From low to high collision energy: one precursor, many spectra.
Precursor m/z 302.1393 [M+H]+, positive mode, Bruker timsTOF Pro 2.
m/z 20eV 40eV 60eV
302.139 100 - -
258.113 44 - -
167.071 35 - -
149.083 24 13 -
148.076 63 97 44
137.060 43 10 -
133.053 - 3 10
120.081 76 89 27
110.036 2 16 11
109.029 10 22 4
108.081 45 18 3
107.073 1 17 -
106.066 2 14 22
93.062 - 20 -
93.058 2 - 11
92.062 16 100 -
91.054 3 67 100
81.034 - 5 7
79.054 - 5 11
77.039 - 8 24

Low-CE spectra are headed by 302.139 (C17H20NO4+); high-CE spectra are headed by 91.054 (C7H7+).
Fragments	258.113 C15H16NO3+, 167.071 C9H11O3+, 148.076 C9H10NO+, 137.060 C8H9O2+, 133.053 C8H7NO+, 120.081 C8H10N+, 110.036 C6H6O2+, 109.029 C6H5O2+
Formula	C17H19NO4
Smiles	CN(C(=O)COc1ccccc1OCCO)c1ccccc1
